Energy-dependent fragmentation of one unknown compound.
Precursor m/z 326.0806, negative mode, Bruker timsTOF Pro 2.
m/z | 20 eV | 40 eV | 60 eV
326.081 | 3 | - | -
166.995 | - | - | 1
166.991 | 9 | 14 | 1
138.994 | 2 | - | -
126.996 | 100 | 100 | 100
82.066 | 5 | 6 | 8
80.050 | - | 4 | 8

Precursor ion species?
[M-H]-
Candidate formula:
C15H18ClNO5
Candidate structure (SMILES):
C1CCN(C(=O)COc2cccc(Cl)c2)C1(COC)C(=O)O
